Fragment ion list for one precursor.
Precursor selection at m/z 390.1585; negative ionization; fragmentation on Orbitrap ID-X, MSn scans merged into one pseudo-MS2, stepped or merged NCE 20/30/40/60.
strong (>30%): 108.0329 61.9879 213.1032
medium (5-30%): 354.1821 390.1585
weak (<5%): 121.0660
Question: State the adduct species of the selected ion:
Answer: [M+Cl]-
Question: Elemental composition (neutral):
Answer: C20H25N3O3
Question: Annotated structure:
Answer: Cc1cccc(Oc2ccc(NC(=O)NC3(C)CCOCC3)cn2)c1C
